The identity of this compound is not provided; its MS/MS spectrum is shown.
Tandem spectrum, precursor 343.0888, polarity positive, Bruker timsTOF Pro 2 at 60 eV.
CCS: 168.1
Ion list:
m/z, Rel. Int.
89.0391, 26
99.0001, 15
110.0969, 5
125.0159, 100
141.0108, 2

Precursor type [M+H]+; M(neutral) = 343.0888 - 1.0073 = 342.0815 Da.
How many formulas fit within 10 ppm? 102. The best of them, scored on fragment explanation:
C18H12F2N2O3 -0.2 ppm, 100%
C15H17Cl2FN4 +0.3 ppm, 100%
C15H19ClN2O3S +3.0 ppm, 100%
C15H19ClN2O3S and C18H12F2N2O3 tie on the fragments. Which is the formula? C15H19ClN2O3S (+3.0 ppm, RDBE 7).
Here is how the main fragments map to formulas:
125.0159 C7H6Cl+, loss of C8H14N2O3S; chlorobenzyl
110.0969 C7H12N+, loss of C8H8ClNO3S
89.0391 C7H5+, loss of C8H15ClN2O3S
Each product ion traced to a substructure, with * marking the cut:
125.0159 *c1c(C)cccc1Cl
110.0969 *C1C2CCCC2CN1*
89.0391 *c1cccc(C)c1*
Identification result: 2-(2-chloro-6-methylbenzenesulfonyl)-octahydrocyclopenta[c]pyrrole-1-carboxamide (C15H19ClN2O3S) with SMILES Cc1cccc(Cl)c1S(=O)(=O)N1CC2CCCC2C1C(N)=O.
